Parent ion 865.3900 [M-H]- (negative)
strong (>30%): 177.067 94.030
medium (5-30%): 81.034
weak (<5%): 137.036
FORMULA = C45H54N8O10
FRAGMENTS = 137.036 C6H5N2O2-, 94.030 C5H4NO-
CLASS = Organic acids and derivatives > Peptidomimetics > Depsipeptides
NAME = Pristinamycin IA
SMILES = CCC1NC(=O)C(NC(=O)c2ncccc2O)C(C)OC(=O)C(c2ccccc2)NC(=O)C2CC(=O)CCN2C(=O)C(Cc2ccc(N(C)C)cc2)N(C)C(=O)C2CCCN2C1=O
MAIN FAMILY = Streptomycetaceae
INSTRUMENT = Orbitrap ID-X
COLLISION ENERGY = NCE 60%
